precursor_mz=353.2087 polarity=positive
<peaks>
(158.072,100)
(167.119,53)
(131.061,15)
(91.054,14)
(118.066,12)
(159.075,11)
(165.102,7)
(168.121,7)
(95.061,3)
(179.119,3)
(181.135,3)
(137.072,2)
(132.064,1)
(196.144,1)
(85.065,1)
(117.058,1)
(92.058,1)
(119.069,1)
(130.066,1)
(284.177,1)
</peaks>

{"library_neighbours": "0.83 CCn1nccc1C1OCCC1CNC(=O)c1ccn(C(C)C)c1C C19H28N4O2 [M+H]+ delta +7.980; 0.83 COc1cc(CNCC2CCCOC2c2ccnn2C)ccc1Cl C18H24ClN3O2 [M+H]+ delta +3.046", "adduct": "[M+H]+", "candidate_formulas": "C19H24N6O (+0.7 ppm), C11H25F5N6O (+1.2 ppm), C18H28N2O5 (+4.5 ppm); 37 CHNOPSFCl formulas within 10 ppm", "formula": "C19H24N6O", "diagnostic_ions": "91.054 = benzyl/tropylium", "smiles": "c1ccccc1C(NCC1CCCOC1c1ccnn1C)c1nnc[nH]1", "instrument": "Bruker timsTOF Pro 2", "collision_energy": "40 eV", "ccs": "181.7"}
